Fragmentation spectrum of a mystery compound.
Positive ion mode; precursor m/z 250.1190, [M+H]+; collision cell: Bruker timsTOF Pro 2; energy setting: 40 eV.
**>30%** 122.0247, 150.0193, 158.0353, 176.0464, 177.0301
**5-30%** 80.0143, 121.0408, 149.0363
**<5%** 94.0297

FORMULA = C12H15N3O3
SMILES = c1(=O)[nH]cnc2oc(C)c(C(=O)NCC(C)C)c12
